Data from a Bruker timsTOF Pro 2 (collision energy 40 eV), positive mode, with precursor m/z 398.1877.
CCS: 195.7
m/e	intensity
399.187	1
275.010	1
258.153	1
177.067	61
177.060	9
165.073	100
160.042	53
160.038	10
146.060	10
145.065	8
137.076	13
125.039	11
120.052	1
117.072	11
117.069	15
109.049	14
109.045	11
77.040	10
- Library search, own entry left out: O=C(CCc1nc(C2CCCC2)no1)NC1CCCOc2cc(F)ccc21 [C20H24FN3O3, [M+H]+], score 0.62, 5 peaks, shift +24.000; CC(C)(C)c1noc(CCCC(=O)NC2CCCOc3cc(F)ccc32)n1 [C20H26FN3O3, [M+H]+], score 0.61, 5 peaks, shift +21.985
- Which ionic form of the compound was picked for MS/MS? [M+H]+
- Mass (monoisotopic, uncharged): 397.1802
- Anyone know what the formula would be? C22H24FN3O3
- Deduce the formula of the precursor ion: C22H25FN3O3+
- Which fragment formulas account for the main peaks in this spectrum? 165.073 C10H10FO+, 137.076 C9H10F+, 117.069 C9H9+
- Deduced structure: O=C(NCc1cccc(C(=O)NC2CC2)c1)NC1CCCOc2c(F)cccc21
- Name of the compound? N-cyclopropyl-3-({[(9-fluoro-2,3,4,5-tetrahydro-1-benzoxepin-5-yl)carbamoyl]amino}methyl)benzamide
